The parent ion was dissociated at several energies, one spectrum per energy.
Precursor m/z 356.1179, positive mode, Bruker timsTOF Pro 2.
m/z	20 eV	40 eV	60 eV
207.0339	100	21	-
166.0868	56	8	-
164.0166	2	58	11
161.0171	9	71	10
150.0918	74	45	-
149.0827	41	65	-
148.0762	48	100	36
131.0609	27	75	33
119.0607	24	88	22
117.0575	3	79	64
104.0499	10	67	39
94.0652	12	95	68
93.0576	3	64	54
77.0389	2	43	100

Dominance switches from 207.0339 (C8H7N4OS+) to 77.0389 (C6H5+) across the collision energy range.
ADDUCT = [M+H]+
FRAGMENTS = 207.0339 C8H7N4OS+; 164.0166 C8H6NOS+; 150.0918 C9H12NO+; 148.0762 C9H10NO+; 117.0575 C8H7N+; 104.0499 C7H6N+; 94.0652 C6H8N+; 93.0576 C6H7N+
FORMULA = C17H17N5O2S
SMILES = CC(C(=O)Nc1ccccc1)S(=O)Cc1nnnn1-c1ccccc1
